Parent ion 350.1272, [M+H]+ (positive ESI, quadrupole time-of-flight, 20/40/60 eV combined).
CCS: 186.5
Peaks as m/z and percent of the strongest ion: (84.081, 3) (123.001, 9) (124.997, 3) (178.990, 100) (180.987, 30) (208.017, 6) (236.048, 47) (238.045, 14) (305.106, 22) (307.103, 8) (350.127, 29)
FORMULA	C17H20ClN3O3
SMILES	C1CCN(CCCNC(=O)c2cc3cc(Cl)ccc3o2)C1C(N)=O
NAME	1-{3-[(5-chloro-1-benzofuran-2-yl)formamido]propyl}pyrrolidine-2-carboxamide
